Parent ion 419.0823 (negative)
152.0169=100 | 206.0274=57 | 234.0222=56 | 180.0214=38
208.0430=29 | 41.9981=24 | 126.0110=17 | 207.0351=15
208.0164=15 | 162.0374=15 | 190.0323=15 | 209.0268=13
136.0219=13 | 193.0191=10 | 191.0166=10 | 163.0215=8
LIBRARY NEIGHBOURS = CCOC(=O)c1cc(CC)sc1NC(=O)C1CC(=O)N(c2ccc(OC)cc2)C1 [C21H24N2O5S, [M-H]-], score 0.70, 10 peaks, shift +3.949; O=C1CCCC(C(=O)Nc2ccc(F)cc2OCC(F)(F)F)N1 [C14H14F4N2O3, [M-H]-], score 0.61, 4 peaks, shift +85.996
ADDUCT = [M-H]-
NEUTRAL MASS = 420.0911
CANDIDATE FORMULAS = C14H16N10O2S2 (-0.8 ppm), C24H12F4N2O (+2.4 ppm), C11H19F6N2O6P (+2.6 ppm), C20H21ClN2O4S (-3.5 ppm); 135 CHNOPSFCl formulas within 5 ppm
FORMULA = C20H21ClN2O4S
PRECURSOR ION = C20H20ClN2O4S-
FRAGMENTS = 234.0222 C11H8NO3S-; 208.0430 C10H10NO2S-; 208.0164 C10H7ClNO2-; 206.0274 C10H8NO2S-; 180.0214 C9H7ClNO-; 152.0169 C7H6NOS-; 126.0110 C6H5ClN-; 41.9981 CNO-
SMILES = CCOC(=O)c1c(NC(=O)C2CC(=O)N(c3ccc(Cl)cc3)C2)sc(C)c1C
INSTRUMENT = Orbitrap ID-X
COLLISION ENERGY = NCE 60
